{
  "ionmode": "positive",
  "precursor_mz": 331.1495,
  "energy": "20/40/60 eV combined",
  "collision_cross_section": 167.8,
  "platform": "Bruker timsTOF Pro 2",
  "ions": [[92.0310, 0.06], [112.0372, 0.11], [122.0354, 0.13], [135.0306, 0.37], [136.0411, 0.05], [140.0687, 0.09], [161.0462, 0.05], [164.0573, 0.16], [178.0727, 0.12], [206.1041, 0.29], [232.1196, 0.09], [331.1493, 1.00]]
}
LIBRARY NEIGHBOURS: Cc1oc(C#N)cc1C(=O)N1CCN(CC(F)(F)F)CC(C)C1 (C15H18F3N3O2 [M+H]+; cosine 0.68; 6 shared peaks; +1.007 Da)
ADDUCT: [M+H]+
FORMULA: C13H17F3N6O
PRECURSOR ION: C13H18F3N6O+
SMILES: CC1CN(CC(F)(F)F)CCN(c2nc(=O)c3cn[nH]c3[nH]2)C1
NAME: 6-[6-methyl-4-(2,2,2-trifluoroethyl)-1,4-diazepan-1-yl]-1H,4H,7H-pyrazolo[3,4-d]pyrimidin-4-one
